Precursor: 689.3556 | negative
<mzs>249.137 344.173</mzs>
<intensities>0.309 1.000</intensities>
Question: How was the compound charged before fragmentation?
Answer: [2M-H]-
Question: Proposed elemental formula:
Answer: C17H23N5O3
Question: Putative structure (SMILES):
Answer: n1c(CCC)n[nH]c1C1CN(C(=O)CCn2ccccc2=O)CCO1
Question: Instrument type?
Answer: Bruker timsTOF Pro 2
Question: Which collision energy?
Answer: 20 eV
Question: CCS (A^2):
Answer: 256.6
